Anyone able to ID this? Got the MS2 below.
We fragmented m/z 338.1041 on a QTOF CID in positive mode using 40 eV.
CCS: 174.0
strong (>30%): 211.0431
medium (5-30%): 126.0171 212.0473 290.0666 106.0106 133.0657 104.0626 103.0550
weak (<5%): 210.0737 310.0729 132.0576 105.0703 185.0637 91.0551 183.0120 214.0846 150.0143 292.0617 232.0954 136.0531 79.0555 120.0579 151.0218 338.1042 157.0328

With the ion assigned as [M+H]+, the free molecule has mass 338.1041 - 1.0073 = 337.0968.
A 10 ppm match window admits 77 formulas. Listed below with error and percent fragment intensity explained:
C9H16FN7O4S -0.1 ppm, 70%
C10H20N5O4PS -1.6 ppm, 75%
C12H12F5N5O +1.8 ppm, 74%
C14H18F3NO3S +2.6 ppm, 80%
C14H21F2NO2S2 -4.0 ppm, 76%
With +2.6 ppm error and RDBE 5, C14H18F3NO3S fits the fragments better than the alternatives.
Peak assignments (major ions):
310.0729 C12H15F3NO3S+, loss of ethylene (C2H4)
290.0666 C12H14F2NO3S+, loss of C2H5F
211.0431 C10H11O3S+, loss of C4H8F3N
183.0120 C8H7O3S+, loss of C6H12F3N
126.0171 C3H3F3NO+, loss of C11H16O2S
106.0106 C3H2F2NO+, loss of C11H17FO2S
105.0703 C8H9+, loss of C6H10F3NO3S
Formula C14H18F3NO3S - structure CCc1ccc(C(=O)N(CC)CC(F)(F)F)cc1S(C)(=O)=O.
